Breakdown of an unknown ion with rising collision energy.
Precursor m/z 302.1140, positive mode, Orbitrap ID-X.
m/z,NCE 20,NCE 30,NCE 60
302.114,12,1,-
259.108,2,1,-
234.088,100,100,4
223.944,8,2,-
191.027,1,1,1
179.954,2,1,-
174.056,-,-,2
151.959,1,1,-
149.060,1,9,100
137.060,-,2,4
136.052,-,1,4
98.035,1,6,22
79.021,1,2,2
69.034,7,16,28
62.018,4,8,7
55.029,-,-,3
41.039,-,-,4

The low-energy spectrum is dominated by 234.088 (C11H12N3O3+), the high-energy spectrum by 149.060 (C9H9O2+).
Precursor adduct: [M+H]+
Annotated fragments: 234.088 C11H12N3O3+, 149.060 C9H9O2+, 98.035 C3H4N3O+, 69.034 C4H5O+
Give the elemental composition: C15H15N3O4
Give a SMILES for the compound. O=C(Nc1nnc(Cc2ccc3c(c2)OCCO3)o1)C1CC1
